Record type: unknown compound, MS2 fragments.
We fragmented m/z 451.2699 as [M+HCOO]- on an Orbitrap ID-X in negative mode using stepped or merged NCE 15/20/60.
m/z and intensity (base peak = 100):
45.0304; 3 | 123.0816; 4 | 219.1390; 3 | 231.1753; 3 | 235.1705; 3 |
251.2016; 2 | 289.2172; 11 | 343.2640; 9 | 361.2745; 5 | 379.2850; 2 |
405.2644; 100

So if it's [M+HCOO]-, the molecule itself is 451.2699 - 44.9982 = 406.2717 Da.
Of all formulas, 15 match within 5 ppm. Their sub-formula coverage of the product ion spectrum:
C24H38O5 -0.6 ppm, 98%
C20H34F4N4 -0.6 ppm, 93%
C17H38N6O3S -2.2 ppm, 94%
C25H42S2 -2.7 ppm, 93%
The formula C24H38O5 best accounts for the observed fragments, at -0.6 ppm and RDBE 6.
Proposed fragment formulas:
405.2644 C24H37O5-, loss of formic acid from the adduct (CH2O2)
361.2745 C23H37O3-, loss of C2H2O4
343.2640 C23H35O2-, loss of C2H4O5
289.2172 C19H29O2-, loss of C6H10O5
123.0816 C8H11O-, loss of C17H28O6
These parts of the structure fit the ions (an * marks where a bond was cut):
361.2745 *CCC(C)C1CCC2C3C(=O)CC4CC(O)CCC4(C)C3CC(O)C12C
123.0816 *CC1CC(O)CCC1(*)C
It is 3alpha,12alpha-Dihydroxy-7-ketocholanic acid, C24H38O5; SMILES string CC(CCC(=O)O)C1CCC2C3C(=O)CC4CC(O)CCC4(C)C3CC(O)C12C.
Which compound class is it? Lipids and lipid-like molecules > Steroids and steroid derivatives
